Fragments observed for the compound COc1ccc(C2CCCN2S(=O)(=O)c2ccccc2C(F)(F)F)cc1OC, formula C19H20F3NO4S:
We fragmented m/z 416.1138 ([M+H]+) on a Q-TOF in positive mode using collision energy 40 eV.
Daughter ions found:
191.1075 100
160.0890 60
176.0841 14
159.0814 10
121.0654 9
145.0268 8 C7H4F3+
208.9886 7 C7H4F3O2S+
149.0605 7
137.0602 6 C8H9O2+
145.0651 6 C10H9O+
144.0577 5
161.0609 4
